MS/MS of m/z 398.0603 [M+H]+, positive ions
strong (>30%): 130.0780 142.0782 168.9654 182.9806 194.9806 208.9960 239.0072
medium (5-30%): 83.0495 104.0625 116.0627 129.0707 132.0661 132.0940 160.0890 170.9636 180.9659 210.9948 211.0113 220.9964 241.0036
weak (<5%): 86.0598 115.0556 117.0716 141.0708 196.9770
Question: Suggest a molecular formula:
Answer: C17H20BrNO5
Question: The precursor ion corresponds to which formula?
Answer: C17H21BrNO5+
Question: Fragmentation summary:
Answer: 239.0072 C11H12BrO+; 220.9964 C11H10Br+; 208.9960 C10H10Br+; 194.9806 C9H8Br+; 182.9806 C8H8Br+; 168.9654 C7H6Br+; 142.0782 C11H10+; 130.0780 C10H10+
Question: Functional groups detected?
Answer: carboxylic acid; amide; benzene ring; morpholine; aryl bromide
Question: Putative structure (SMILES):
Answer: O=C(O)C1CN(C(=O)C2(c3cccc(Br)c3)CCOCC2)CCO1
Question: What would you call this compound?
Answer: 4-[4-(3-bromophenyl)oxane-4-carbonyl]morpholine-2-carboxylic acid
Question: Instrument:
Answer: Bruker timsTOF Pro 2
Question: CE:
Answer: 40 eV
Question: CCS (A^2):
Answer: 175.1
